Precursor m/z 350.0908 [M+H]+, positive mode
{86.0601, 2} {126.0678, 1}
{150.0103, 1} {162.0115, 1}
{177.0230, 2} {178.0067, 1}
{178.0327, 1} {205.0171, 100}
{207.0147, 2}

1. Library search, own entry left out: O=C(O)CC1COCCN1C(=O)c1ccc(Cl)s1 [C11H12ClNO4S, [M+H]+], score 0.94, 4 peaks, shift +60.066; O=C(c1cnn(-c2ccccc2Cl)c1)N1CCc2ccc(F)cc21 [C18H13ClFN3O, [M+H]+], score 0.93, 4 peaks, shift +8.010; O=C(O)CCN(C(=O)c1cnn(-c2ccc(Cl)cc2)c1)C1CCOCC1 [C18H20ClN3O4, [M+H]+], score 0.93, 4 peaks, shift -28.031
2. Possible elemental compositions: C16H16ClN3O4 (+1.7 ppm), C13H20Cl2F3NO2 (+3.5 ppm), C13H13FN7O2P (-4.9 ppm), C8H21Cl2N7O2S (-5.5 ppm), C10H14F2N7O3P (-8.2 ppm); 100 CHNOPSFCl formulas within 10 ppm
3. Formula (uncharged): C16H16ClN3O4
4. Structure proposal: OC(=O)CC1CN(C(=O)c2cnn(-c3cccc(Cl)c3)c2)CCO1
5. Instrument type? Bruker timsTOF Pro 2
6. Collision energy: 40 eV
7. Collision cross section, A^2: 179.4
